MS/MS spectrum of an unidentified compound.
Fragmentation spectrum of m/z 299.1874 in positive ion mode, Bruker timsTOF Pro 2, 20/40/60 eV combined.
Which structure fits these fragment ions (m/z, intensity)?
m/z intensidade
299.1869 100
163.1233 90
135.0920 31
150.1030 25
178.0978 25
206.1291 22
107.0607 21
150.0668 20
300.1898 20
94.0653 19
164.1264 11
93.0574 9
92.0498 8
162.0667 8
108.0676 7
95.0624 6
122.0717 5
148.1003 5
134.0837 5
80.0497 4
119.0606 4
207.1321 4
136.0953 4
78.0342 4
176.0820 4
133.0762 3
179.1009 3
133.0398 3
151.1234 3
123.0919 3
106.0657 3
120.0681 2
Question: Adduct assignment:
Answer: [M+H]+
Question: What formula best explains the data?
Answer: C17H22N4O
Question: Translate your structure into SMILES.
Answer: CCN(CC)c1ccc(CNC(=O)c2cccc(C)n2)cn1
Question: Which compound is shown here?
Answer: N-{[6-(diethylamino)pyridin-3-yl]methyl}-6-methylpyridine-2-carboxamide
